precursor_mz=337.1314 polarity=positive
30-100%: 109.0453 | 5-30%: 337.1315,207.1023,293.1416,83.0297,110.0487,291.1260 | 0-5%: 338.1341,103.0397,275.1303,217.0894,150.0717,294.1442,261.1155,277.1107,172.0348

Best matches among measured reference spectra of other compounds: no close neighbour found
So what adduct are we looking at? [M+H]+
Formulas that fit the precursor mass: C15H17FN4O4 (+2.2 ppm), C11H16N10OS (+3.6 ppm), C13H25ClN4S2 (+9.5 ppm); 65 CHNOPSFCl formulas within 10 ppm
Give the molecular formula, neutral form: C15H17FN4O4
Exercise: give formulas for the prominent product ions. 293.1416 C14H18FN4O2+, 291.1260 C14H16FN4O2+, 109.0453 C7H6F+, 103.0397 C4H7O3+
Can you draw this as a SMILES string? COC(C)(C(=O)O)C(=O)Nc1nnn(Cc2ccccc2F)c1C
Which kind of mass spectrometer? Bruker timsTOF Pro 2
Energy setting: 20/40/60 eV combined
CCS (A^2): 178.8
